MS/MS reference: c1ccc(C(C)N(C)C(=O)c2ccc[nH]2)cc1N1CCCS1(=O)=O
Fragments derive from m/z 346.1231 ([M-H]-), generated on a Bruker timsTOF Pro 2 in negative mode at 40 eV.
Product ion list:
MZ Height assignment
63.9631 0.26 O2S-
90.9866 0.98 C2H3O2S-
123.0564 1.00 C6H7N2O-
254.1299 0.47 C15H16N3O-
255.1374 0.03
282.1572 0.02
Ion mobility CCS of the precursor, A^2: 178.0
